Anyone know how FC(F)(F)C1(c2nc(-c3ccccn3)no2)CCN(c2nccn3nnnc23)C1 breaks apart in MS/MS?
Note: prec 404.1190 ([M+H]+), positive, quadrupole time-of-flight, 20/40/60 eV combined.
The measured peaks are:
High [> 30 %]	109.027 [C4H4F3+] 137.022 189.058 229.070 [C9H8F3N4+] 256.070 [C11H9F3N3O+] 257.066 [C10H8F3N4O+] 349.103 376.114 404.119 [C16H13F3N9O+]
Mid [5–30 %]	78.034 89.020 [C4H3F2+] 105.046 120.057 121.053 146.036 [C7H4N3O+] 182.054 202.060 209.064 236.064 [C11H8F2N3O+] 356.108
